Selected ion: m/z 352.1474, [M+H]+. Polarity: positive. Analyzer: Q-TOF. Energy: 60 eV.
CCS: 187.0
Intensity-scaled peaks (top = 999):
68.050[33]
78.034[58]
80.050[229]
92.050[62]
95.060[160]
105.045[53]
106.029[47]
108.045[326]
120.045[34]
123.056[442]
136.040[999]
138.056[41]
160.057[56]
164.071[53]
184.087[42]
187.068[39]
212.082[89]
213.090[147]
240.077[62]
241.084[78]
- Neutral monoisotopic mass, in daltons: 351.1394
- Assign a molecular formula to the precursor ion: C17H20F2N3O3+
- Assign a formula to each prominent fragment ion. 136.040 C7H6NO2+, 123.056 C6H7N2O+, 108.045 C6H6NO+, 95.060 C5H7N2+, 80.050 C5H6N+
- Composition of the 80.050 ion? C5H6N+
- The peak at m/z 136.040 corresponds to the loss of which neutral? C10H14F2N2O
- Molecular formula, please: C17H19F2N3O3
- Note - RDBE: 9
- Substructures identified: amide; pyridine
- Best-matching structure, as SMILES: N(Cc1ccnc(OCC(F)F)c1)C(=O)c1ccc(C)nc1OCC
